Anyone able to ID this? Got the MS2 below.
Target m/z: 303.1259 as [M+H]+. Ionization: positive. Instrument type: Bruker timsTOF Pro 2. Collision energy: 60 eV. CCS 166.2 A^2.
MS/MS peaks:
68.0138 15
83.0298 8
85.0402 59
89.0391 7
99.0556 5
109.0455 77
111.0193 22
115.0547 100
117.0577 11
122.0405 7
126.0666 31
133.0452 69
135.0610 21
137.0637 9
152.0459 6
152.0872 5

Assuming [M+H]+, what neutral mass results? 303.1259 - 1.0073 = 302.1186 Da.
Accurate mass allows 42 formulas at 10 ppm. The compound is C15H15FN4O2 (+2.4 ppm, 10 rings plus double bonds).
Annotated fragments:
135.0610 C9H8F+, loss of C6H8N4O2
133.0452 C9H6F+, loss of C6H10N4O2
126.0666 C5H8N3O+, loss of C10H8FNO
115.0547 C9H7+, loss of C6H9FN4O2
109.0455 C7H6F+, loss of C8H10N4O2; fluorobenzyl
Conclusion: 3-[1-(2-fluorophenyl)cyclopropyl]-1-(6-methoxypyrimidin-4-yl)urea, C15H15FN4O2, COc1cc(NC(=O)NC2(c3ccccc3F)CC2)ncn1.
